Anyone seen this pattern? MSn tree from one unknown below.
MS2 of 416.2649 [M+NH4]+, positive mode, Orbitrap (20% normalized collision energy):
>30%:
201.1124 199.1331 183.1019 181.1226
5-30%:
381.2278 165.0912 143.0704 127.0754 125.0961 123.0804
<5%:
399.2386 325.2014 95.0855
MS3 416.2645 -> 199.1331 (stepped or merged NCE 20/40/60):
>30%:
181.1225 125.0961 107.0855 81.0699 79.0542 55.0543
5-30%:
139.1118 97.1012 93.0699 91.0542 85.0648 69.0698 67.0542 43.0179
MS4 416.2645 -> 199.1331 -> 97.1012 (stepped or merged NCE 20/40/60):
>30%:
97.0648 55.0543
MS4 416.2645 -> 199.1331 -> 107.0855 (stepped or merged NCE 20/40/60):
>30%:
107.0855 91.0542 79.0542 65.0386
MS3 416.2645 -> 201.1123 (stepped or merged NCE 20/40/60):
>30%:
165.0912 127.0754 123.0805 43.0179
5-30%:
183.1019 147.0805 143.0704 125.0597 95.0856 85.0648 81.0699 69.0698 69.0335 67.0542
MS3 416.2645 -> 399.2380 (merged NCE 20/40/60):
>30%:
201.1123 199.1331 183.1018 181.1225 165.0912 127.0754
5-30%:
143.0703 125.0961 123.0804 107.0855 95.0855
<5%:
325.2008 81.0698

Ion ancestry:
C21H38NO7+ -(C10H19NO4)-> C11H19O3+ -(C4H6O3)-> C7H13+
C21H38NO7+ -(C10H19NO4)-> C11H19O3+ -(C3H8O3)-> C8H11+
C21H38NO7+ -(C11H21NO3)-> C10H17O4+
C21H38NO7+ -(H3N)-> C21H35O7+
Formula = C21H34O7
Smiles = CCC(CC1CCC(C(C)C(=O)O)O1)OC(=O)C(C)C1CCC(CC(C)=O)O1
